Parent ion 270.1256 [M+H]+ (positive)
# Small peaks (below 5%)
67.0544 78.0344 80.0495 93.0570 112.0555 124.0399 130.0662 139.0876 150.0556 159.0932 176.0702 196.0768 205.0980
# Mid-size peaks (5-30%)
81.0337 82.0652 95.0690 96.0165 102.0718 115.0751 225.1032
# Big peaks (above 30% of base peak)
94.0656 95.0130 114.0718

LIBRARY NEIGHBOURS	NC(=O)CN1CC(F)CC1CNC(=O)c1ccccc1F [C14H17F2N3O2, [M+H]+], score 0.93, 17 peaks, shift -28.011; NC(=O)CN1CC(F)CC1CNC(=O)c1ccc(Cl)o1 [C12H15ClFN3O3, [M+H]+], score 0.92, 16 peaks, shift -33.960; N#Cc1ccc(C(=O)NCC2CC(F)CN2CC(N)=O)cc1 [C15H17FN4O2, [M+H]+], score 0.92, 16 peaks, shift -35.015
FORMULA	C12H16FN3O3
RDBE	6
SMILES	C1C(F)CN(CC(N)=O)C1CNC(=O)c1ccco1
INSTRUMENT	Bruker timsTOF Pro 2
COLLISION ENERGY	40 eV
CCS	156.0
